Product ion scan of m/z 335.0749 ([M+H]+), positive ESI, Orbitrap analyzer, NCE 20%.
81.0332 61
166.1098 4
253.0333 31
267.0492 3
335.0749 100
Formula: C16H19BrN2O
Smiles: c1ccc(Br)c(CN2CCN(Cc3ccco3)CC2)c1
